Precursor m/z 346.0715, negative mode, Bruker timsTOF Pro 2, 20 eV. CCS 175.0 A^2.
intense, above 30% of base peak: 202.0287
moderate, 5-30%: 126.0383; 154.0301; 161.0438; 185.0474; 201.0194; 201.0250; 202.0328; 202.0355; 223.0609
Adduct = [M-H]-
Neutral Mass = 347.0803
Candidate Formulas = C10H17ClF3N5OS (-1.9 ppm), C15H16F3NO3S (-4.4 ppm), C15H17Cl2F2N3 (+5.8 ppm), C10H12ClF2N9O (-9.7 ppm), C15H13N3O7 (+9.9 ppm); 96 CHNOPSFCl formulas within 10 ppm
Formula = C15H16F3NO3S
Fragments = 202.0328 C11H8NOS-, 201.0250 C11H7NOS-, 126.0383 C6H8NS-
Smiles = CC(CS(C)=O)NC(=O)C1=Cc2ccccc2OC1C(F)(F)F
